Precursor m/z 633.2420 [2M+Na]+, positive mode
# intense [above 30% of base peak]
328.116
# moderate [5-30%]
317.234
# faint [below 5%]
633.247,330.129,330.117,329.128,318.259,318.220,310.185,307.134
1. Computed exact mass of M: 305.1263
2. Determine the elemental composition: C16H19NO5
3. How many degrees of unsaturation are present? 8
4. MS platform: Bruker timsTOF Pro 2
5. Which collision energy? 20 eV
6. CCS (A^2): 241.0
